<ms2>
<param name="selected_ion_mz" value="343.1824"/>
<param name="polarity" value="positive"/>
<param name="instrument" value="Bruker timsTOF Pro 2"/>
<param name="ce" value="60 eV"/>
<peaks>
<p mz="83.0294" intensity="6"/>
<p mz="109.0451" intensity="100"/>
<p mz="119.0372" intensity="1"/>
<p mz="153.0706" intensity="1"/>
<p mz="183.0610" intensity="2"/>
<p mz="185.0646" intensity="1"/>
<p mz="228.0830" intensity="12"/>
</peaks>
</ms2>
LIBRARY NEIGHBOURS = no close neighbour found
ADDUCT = [M+H]+
FORMULA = C20H23FN2O2
FRAGMENTS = 228.0830 C14H11FNO+; 109.0451 C7H6F+
DIAGNOSTIC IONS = 109.0451 = fluorobenzyl
RDBE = 10
SMILES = O=C(c1ccc(NCc2cccc(F)c2)cc1)N1CCC(CO)CC1
